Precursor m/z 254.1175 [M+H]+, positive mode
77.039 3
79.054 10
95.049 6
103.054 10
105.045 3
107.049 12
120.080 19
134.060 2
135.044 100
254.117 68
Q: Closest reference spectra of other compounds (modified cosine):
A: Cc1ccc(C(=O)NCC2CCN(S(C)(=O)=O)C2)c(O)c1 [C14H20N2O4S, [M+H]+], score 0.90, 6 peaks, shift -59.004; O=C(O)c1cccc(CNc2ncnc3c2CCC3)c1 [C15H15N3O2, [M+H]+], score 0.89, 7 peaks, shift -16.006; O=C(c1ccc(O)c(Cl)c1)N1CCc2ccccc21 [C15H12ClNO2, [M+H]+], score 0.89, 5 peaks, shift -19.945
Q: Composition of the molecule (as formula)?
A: C16H15NO2
Q: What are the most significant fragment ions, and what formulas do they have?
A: 135.044 C8H7O2+; 120.080 C8H10N+; 107.049 C7H7O+; 103.054 C8H7+; 95.049 C6H7O+; 79.054 C6H7+
Q: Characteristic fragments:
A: 77.039 = phenyl
Q: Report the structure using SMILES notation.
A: O1CC(c2ccccc2)N=C1c1ccc(C)cc1O
Q: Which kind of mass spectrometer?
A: Orbitrap ID-X
Q: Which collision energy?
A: stepped or merged NCE 20/30/60
